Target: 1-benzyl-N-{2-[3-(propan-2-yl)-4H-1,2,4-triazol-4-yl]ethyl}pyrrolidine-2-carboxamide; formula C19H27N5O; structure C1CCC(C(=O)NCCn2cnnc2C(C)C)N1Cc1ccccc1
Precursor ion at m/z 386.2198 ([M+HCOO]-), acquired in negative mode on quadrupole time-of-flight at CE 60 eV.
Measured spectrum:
- +++, >30%: 110.0723
- ++, 5-30%: 94.0412	95.0491
Collision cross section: 198.4
